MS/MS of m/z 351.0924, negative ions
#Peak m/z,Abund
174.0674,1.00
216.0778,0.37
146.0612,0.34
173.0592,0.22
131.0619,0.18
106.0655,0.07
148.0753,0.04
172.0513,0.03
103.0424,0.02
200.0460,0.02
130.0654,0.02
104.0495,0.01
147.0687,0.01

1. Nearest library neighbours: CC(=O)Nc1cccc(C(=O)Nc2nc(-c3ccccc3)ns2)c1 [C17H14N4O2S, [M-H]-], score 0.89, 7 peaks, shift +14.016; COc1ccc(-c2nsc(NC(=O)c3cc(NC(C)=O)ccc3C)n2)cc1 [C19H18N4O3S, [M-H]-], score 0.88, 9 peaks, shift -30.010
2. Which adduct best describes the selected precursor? [M-H]-
3. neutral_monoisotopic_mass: 352.0994
4. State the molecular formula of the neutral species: C18H16N4O2S
5. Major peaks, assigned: 148.0753 C9H10NO-; 146.0612 C9H8NO-; 131.0619 C8H7N2-; 106.0655 C7H8N-
6. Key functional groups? amide; benzene ring
7. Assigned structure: CC(=O)Nc1cc(C(=O)Nc2nc(-c3ccccc3)ns2)ccc1C
8. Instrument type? Bruker timsTOF Pro 2
9. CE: 60 eV
10. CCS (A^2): 191.2
